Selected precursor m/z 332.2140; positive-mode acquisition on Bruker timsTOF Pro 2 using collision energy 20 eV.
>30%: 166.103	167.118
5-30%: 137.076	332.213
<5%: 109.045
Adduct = [M+H]+
Candidate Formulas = C11H28ClF2N7 (+1.3 ppm), C19H26FN3O (+2.2 ppm), C13H28F3N3O3 (-4.7 ppm), C16H30FN3OS (-8.0 ppm); 16 CHNOPSFCl formulas within 10 ppm
Formula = C19H26FN3O
Smiles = CCn1nccc1C1OCCC1CNC(C)Cc1ccc(F)cc1
Name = {[(2R,3S)-2-(1-ethyl-1H-pyrazol-5-yl)oxolan-3-yl]methyl}[1-(4-fluorophenyl)propan-2-yl]amine
